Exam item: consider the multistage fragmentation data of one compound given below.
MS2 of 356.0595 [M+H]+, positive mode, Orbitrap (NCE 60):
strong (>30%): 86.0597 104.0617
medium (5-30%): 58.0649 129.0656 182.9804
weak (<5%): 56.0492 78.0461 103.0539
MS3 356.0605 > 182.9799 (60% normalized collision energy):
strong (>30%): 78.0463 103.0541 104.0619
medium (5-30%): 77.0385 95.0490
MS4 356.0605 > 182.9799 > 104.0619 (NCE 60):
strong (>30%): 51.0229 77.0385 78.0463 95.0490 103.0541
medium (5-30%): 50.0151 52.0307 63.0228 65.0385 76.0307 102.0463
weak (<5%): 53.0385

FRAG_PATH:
C14H19BrN3O3+ -(C6H11N3O3)-> C8H8Br+ -(Br)-> C8H8+
Molecular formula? C14H18BrN3O3
Please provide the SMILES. CC(NC(=O)N1CCOC(C(N)=O)C1)c1ccc(Br)cc1
Substance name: N4-[(1R)-1-(4-bromophenyl)ethyl]morpholine-2,4-dicarboxamide
